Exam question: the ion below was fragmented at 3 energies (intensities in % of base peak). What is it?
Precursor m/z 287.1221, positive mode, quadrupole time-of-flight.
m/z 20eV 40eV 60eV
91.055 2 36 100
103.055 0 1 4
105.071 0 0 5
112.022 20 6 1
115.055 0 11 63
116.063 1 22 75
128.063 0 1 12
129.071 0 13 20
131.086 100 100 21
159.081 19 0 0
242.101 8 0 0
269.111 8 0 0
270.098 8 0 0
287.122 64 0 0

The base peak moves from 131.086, C10H11+, at the lowest energy to 91.055, C7H7+, at the highest.
{"adduct": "[M+H]+", "fragments": "159.081 C11H11O+, 131.086 C10H11+, 129.071 C10H9+, 128.063 C10H8+, 116.063 C9H8+, 115.055 C9H7+, 112.022 C5H6NS+, 91.055 C7H7+", "formula": "C16H18N2OS", "smiles": "Cc1cccc(C2(C(=O)NCc3csc(C)n3)CC2)c1", "name": "N-[(2-methyl-1,3-thiazol-4-yl)methyl]-1-(3-methylphenyl)cyclopropane-1-carboxamide"}
